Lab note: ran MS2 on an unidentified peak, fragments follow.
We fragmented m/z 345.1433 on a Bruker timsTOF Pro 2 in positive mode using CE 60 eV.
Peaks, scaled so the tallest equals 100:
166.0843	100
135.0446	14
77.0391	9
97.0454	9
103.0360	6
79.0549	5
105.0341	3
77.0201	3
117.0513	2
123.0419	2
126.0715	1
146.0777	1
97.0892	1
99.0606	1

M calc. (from [M+H]+): 345.1433 - 1.0073 = 344.1360 Da
formula_candidates=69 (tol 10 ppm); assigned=C16H19F3N2O3; error=+3.6 ppm; rdbe=7
Key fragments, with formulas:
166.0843 C7H11F3N+, loss of C9H9NO3
135.0446 C8H7O2+, loss of C8H13F3N2O
105.0341 C7H5O+, loss of C9H15F3N2O2
103.0360 C5H5F2+, loss of C11H15FN2O3
97.0454 C6H6F+, loss of C10H14F2N2O3
77.0391 C6H5+, loss of C10H15F3N2O3; phenyl
Each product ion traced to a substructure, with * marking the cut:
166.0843 *CN1CCC(C(F)(F)F)CC1
135.0446 *Cc1cccc2c1OCO2
All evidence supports C16H19F3N2O3 with the connectivity O=C(CN1CCC(C(F)(F)F)CC1)NCc1cccc2c1OCO2.
